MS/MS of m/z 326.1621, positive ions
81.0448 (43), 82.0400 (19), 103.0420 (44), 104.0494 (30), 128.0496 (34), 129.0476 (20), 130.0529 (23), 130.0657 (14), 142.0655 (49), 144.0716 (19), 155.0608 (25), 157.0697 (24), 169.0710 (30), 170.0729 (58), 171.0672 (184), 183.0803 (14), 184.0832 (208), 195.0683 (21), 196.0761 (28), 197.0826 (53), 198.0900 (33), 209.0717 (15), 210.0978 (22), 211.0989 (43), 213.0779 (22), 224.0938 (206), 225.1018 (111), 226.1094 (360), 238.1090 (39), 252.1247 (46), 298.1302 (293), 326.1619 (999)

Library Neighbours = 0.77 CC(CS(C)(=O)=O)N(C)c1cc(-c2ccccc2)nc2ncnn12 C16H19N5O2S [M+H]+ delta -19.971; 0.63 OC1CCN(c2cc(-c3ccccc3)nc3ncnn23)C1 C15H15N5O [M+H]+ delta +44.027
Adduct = [M+H]+
Neutral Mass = 325.1539
Candidate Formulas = C14H28FNO2S2 (+0.8 ppm), C17H19N5O2 (+2.9 ppm), C14H23N5O2S (-7.5 ppm); 30 CHNOPSFCl formulas within 10 ppm
Formula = C17H19N5O2
Fragments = 298.1302 C15H16N5O2+, 252.1247 C14H14N5+, 226.1094 C12H12N5+, 224.0938 C12H10N5+, 197.0826 C11H9N4+
Name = ethyl 2-[methyl({5-phenyl-[1,2,4]triazolo[1,5-a]pyrimidin-7-yl})amino]propanoate
Smiles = CCOC(=O)C(C)N(C)c1cc(-c2ccccc2)nc2ncnn12
Instrument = Bruker timsTOF Pro 2
Collision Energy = stepped 20/40/60 eV
Ccs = 179.3
